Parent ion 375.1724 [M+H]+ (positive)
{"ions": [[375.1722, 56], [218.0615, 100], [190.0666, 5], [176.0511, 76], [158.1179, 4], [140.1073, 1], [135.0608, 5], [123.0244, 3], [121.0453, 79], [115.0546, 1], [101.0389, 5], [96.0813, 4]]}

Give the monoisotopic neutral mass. 374.1642. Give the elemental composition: C20H23FN2O4. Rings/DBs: 10. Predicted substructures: carboxylic acid, amide, benzene ring, piperidine, aryl fluoride. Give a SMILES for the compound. O=C(O)CCC1CCCN(C(=O)CCc2ncc(-c3ccc(F)cc3)o2)C1. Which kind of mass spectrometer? Bruker timsTOF Pro 2. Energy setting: 20/40/60 eV combined. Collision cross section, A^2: 192.3.
